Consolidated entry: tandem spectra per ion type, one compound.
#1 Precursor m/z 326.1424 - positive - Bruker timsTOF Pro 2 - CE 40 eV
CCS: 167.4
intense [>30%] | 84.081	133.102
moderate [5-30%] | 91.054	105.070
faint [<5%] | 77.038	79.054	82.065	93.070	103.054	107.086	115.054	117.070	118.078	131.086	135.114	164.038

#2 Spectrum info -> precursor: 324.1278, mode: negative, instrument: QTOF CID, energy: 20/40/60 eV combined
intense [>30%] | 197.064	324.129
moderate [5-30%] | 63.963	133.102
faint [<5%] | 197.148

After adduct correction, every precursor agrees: 325.1351 from 326.1424 as [M+H]+; 325.1351 from 324.1278 as [M-H]-.
State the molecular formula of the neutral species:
C16H23NO4S
Which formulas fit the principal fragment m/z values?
from the [M+H]+ precursor, 133.102 C10H13+; 131.086 C10H11+; 118.078 C9H10+; 117.070 C9H9+; 84.081 C5H10N+
What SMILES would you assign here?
Cc1cc(C)c(C)c(S(=O)(=O)N2CCCCC2C(=O)O)c1C
What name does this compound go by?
1-(2,3,5,6-tetramethylbenzenesulfonyl)piperidine-2-carboxylic acid
